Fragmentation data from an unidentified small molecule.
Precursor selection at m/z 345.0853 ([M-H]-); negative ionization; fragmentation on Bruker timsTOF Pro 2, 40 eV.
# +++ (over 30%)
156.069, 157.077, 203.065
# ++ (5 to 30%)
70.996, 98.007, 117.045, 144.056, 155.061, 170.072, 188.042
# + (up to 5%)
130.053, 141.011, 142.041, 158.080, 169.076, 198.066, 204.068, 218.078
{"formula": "C16H18N4OS2", "smiles": "CSCCC(NC(=O)c1scnc1C)c1nc2ccccc2[nH]1"}
